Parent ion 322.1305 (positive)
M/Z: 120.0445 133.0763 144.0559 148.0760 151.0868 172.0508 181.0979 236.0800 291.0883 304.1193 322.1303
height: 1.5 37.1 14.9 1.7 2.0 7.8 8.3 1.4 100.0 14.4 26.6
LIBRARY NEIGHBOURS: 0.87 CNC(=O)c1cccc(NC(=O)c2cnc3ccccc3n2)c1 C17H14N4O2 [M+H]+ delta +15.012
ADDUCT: [M+H]+
CANDIDATE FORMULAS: C17H15N5O2 (+2.0 ppm), C9H19N7O4S (+4.0 ppm), C8H18F3N5O5 (-8.7 ppm); 44 CHNOPSFCl formulas within 10 ppm
FORMULA: C17H15N5O2
RDBE: 13
SMILES: c1(NC(=O)c2cc(-n3cccn3)ccn2)cccc(C(=O)NC)c1
INSTRUMENT: Bruker timsTOF Pro 2
COLLISION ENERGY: 20 eV
CCS: 178.2
